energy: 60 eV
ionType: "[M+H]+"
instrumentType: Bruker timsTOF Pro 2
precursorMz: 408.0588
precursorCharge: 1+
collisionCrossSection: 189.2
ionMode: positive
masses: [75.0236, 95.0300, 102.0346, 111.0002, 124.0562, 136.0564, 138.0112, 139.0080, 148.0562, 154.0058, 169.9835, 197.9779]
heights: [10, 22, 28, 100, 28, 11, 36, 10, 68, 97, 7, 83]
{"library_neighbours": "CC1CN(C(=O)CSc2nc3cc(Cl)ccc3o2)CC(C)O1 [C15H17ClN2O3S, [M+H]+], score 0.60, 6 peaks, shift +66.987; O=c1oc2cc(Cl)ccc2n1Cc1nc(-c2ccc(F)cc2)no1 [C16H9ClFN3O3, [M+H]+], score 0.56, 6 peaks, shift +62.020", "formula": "C18H15ClFN3O3S", "precursor_ion": "C18H16ClFN3O3S+", "fragments": "197.9779 C8H5ClNOS+, 154.0058 C7H5ClNO+, 148.0562 C9H7FN+, 124.0562 C7H7FN+, 95.0300 C6H4F+", "smiles": "c1(Cl)ccc2oc(SCC(=O)N(CCC(N)=O)c3ccc(F)cc3)nc2c1", "name": "3-{2-[(5-chloro-1,3-benzoxazol-2-yl)sulfanyl]-N-(4-fluorophenyl)acetamido}propanamide"}
